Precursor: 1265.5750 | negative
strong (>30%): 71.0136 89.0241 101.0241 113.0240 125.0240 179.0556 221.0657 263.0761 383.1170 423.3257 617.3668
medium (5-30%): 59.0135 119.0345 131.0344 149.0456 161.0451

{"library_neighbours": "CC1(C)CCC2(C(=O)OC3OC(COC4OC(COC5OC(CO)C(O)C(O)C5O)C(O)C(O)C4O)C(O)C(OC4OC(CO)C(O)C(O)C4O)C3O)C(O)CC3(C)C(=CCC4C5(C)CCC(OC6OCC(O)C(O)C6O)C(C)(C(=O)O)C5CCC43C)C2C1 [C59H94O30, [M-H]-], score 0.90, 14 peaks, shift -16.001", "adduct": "[M-H]-", "formula": "C59H94O29", "diagnostic_ions": "113.0240 = hexuronic-acid or hexose ring fragment, 59.0135 = acetate or sugar cross-ring ion", "class": "Prenol lipids / Terpene glycosides", "smiles": "CC1(C)CCC2(C(=O)OC3OC(COC4OC(CO)C(O)C(O)C4OC4OC(CO)C(O)C(O)C4O)C(O)C(OC4OC(CO)C(O)C(O)C4O)C3O)CCC3(C)C(=CCC4C5(C)CCC(OC6OCC(O)C(O)C6O)C(C)(C(=O)O)C5CCC43C)C2C1", "instrument": "Orbitrap ID-X", "collision_energy": "NCE 30%"}
